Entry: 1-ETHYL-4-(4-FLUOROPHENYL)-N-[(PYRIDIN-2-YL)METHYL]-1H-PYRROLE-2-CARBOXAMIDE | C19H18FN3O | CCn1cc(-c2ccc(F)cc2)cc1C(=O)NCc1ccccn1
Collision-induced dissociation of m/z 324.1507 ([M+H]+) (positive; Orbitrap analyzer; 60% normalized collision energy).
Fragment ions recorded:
strong (>30%): 110.0599 188.0870 [C12H11FN+] 216.0819 [C13H11FNO+]
medium (5-30%): 92.0493 [C6H6N+] 133.0447 135.0553 [C7H7N2O+] 146.0525 160.0556 [C10H7FN+] 161.0761 171.0604 [C12H8F+] 173.0636 [C11H8FN+] 188.0505 [C11H7FNO+] 198.0712 [C13H9FN+]
weak (<5%): 65.0384 121.0447 147.0604 159.0604 [C11H8F+] 168.0808 [C12H10N+] 186.0712 [C12H9FN+] 187.0791 [C12H10FN+]
